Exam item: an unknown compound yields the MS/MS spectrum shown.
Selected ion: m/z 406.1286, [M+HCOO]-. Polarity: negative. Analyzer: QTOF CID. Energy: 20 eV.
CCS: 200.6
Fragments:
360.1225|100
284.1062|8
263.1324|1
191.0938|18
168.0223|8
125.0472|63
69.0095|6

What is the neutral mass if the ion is [M+HCOO]-? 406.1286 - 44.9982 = 361.1304 Da.
The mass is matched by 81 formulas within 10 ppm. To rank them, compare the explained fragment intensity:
C16H20N5O3P +0.1 ppm, 100%
C17H20ClN5O2 -0.4 ppm, 100%
C14H23N3O6S -1.0 ppm, 100%
C18H15N7O2 +4.6 ppm, 100%
Spectrum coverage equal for C17H20ClN5O2 and C18H15N7O2. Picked C17H20ClN5O2, -0.4 ppm, RDBE 10.
Going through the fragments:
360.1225 C17H19ClN5O2-, loss of formic acid from the adduct (CH2O2)
191.0938 C9H11N4O-, loss of C9H10ClNO3
168.0223 C8H7ClNO-, loss of C10H14N4O3
125.0472 C4H5N4O-, loss of C14H16ClNO3
Correct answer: Cc1ccc(C(=O)N2CCC(n3cnc(C(N)=O)c3N)CC2)c(Cl)c1 with formula C17H20ClN5O2
